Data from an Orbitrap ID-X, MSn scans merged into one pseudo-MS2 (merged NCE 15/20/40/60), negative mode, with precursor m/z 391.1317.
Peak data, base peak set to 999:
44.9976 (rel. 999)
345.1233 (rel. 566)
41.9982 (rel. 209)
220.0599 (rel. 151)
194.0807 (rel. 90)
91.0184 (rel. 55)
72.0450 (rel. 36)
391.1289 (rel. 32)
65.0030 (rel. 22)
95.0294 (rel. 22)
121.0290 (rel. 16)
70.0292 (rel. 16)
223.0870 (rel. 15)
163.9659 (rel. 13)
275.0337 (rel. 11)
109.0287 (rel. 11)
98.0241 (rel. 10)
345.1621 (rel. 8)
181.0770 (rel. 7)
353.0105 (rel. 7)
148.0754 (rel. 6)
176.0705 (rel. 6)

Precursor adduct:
[M+HCOO]-
Proposed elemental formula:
C18H19FN2O4
Structure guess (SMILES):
CC(O)(CNC(=O)NCc1ccc(F)cc1)c1ccc2c(c1)OCO2
